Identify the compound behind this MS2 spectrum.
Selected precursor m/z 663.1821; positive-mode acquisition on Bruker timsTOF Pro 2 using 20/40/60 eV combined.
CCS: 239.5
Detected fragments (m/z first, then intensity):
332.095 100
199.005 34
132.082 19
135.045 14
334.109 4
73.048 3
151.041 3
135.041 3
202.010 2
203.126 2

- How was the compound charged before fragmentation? [2M+H]+
- Deduce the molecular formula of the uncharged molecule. C17H17NO4S
- Can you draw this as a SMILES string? O=S(=O)(c1ccc2c(c1)OCCO2)N1CCc2ccccc2C1
